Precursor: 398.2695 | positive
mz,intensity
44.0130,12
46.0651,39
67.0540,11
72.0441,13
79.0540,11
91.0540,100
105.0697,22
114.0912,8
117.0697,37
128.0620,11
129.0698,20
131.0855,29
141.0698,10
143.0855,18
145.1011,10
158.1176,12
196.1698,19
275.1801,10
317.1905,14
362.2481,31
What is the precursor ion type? [M+H-H2O]+. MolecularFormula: C25H37NO4. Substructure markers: 91.0540 = benzyl/tropylium. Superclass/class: Lipids and lipid-like molecules > Fatty Acyls > Eicosanoids. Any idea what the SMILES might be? CCNC(=O)CCCC=CCC1C(O)CC(O)C1C=CC(O)CCc1ccccc1. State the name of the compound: Bimatoprost. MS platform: Orbitrap ID-X. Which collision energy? NCE 15/20/60 merged.
